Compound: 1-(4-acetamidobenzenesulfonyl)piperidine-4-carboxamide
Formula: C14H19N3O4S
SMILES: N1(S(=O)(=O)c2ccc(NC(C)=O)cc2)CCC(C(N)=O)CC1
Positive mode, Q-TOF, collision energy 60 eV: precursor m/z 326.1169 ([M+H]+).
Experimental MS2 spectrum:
Moderate (5-30%) | 106.066 [C7H8N+] / 80.050 [C5H6N+] / 79.055 [C6H7+] / 77.039 [C6H5+] / 82.065 [C5H8N+] / 84.081 [C5H10N+] / 68.049 [C4H6N+]
Major (above 30% of base peak) | 108.045 [C6H6NO+] / 134.060 [C8H8NO+] / 92.049 [C6H6N+] / 65.039 [C5H5+] / 93.034 [C6H5O+]
